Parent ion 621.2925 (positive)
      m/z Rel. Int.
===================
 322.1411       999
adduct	[2M+Na]+
neutral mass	299.1521
formula	C18H21NO3
fragments	322.1411 C18H21NNaO3+
instrument	Bruker timsTOF Pro 2
collision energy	stepped 20/40/60 eV
ccs	241.8
